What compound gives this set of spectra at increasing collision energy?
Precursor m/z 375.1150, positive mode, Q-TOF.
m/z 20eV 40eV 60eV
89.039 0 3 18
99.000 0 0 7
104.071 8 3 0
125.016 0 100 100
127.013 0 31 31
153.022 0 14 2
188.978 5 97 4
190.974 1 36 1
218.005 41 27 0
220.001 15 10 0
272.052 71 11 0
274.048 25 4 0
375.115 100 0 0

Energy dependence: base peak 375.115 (C16H24ClN2O4S+) at low CE -> 125.016 (C7H6Cl+) at high CE.
Question: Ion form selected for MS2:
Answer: [M+H]+
Question: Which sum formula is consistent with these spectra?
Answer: C16H23ClN2O4S
Question: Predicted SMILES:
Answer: CCN(CC(=O)O)C1CCN(S(=O)(=O)c2cccc(C)c2Cl)CC1
